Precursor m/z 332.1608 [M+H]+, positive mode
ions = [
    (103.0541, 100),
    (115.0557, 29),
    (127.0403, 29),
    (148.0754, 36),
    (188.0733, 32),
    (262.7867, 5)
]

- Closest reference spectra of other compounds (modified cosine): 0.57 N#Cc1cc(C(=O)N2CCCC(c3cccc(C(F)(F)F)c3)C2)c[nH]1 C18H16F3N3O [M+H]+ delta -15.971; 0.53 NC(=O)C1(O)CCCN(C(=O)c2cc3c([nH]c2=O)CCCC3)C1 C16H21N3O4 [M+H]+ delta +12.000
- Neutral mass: 331.1532
- Candidate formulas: C17H21N3O4 (+1.0 ppm), C15H26FN3S2 (-5.1 ppm), C16H24F2NO2P (+6.8 ppm), C20H23ClFN (+9.7 ppm); 45 CHNOPSFCl formulas within 10 ppm
- Neutral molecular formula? C17H21N3O4
- What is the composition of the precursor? C17H22N3O4+
- Note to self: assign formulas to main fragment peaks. 188.0733 C11H10NO2+; 115.0557 C9H7+; 103.0541 C8H7+
- Best-matching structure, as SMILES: N(C(=O)CCc1nc(C(C)C)no1)c1cccc(CCC(=O)O)c1
- Instrument: Bruker timsTOF Pro 2
- Collision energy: 60 eV
- Collision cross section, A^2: 177.2
